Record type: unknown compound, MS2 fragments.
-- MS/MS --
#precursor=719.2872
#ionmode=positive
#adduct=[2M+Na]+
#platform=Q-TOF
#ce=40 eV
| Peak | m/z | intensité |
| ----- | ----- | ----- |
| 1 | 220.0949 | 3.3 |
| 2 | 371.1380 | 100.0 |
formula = C18H21FN2O4
smiles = Fc1c(C)cccc1NC(=O)N1CCOCC1c1ccc(COC)o1
